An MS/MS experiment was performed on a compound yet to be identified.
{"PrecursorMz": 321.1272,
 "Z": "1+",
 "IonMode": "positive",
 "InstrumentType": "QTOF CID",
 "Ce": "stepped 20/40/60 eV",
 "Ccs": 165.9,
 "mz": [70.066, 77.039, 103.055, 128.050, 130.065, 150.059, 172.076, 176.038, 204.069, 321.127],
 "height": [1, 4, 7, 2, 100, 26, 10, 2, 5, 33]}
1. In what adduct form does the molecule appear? [M+H]+
2. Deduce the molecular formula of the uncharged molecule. C16H20N2O3S
3. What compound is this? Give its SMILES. CS(=O)(=O)C1CCN(C(=O)CCn2ccc3ccccc32)C1
